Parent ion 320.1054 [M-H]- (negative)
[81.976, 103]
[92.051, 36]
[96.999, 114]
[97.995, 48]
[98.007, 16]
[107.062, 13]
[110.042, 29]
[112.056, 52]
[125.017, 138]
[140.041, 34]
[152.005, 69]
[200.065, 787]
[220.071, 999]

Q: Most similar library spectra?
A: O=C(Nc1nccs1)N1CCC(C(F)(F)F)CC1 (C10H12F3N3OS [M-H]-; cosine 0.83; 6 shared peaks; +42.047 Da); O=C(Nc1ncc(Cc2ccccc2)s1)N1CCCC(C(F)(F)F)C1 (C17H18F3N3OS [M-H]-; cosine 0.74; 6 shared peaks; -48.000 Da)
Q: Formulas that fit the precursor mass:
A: C13H18F3N3OS (+1.3 ppm), C10H20ClN7OS (-3.7 ppm), C10H16F5N3O3 (+4.7 ppm), C9H18F3N3O6 (-6.5 ppm); 52 CHNOPSFCl formulas within 10 ppm
Q: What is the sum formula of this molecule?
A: C13H18F3N3OS
Q: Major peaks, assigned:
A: 152.005 C6H4N2OS-; 125.017 C5H5N2S-; 81.976 C3NS-
Q: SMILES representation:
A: CC(C)c1cnc(NC(=O)N2CCC(C(F)(F)F)CC2)s1
Q: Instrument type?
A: Bruker timsTOF Pro 2
Q: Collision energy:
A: 60 eV
Q: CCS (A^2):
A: 176.2
